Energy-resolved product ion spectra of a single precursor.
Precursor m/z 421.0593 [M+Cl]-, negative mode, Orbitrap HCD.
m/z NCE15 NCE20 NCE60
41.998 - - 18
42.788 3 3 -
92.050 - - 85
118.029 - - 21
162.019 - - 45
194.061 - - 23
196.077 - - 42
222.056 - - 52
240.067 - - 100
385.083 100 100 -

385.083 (C22H13N2O5-) is most intense at low collision energy but is overtaken by 240.067 (C14H10NO3-) at high collision energy.
Fragments	385.083 C22H13N2O5-; 240.067 C14H10NO3-; 222.056 C14H8NO2-; 196.077 C13H10NO-; 194.061 C13H8NO-; 162.019 C8H4NO3-; 118.029 C7H4NO-; 92.050 C6H6N-
Formula	C22H14N2O5
Smiles	O=C(O)c1cccc(NC(=O)c2ccc3c(c2)C(=O)N(c2ccccc2)C3=O)c1
